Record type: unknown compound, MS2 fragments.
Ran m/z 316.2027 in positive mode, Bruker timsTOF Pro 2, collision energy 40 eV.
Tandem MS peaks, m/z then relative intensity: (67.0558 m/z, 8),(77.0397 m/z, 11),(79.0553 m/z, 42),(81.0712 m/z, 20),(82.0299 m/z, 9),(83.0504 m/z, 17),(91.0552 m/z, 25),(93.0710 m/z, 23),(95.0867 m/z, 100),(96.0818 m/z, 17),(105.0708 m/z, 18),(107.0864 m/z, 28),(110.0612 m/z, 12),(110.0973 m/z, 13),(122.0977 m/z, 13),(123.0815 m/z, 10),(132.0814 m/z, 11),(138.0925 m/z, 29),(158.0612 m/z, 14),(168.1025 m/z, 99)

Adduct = [M+H]+
Neutral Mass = 315.1947
Precursor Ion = C18H26N3O2+
Fragments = 168.1025 C9H14NO2+; 95.0867 C7H11+; 79.0553 C6H7+
Diagnostic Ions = 91.0552 = benzyl/tropylium
Formula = C18H25N3O2
Rdbe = 8
Groups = primary amine, urea, benzene ring
Smiles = NC1c2ccccc2CC1NC(=O)N1CC(C2CCOCC2)C1
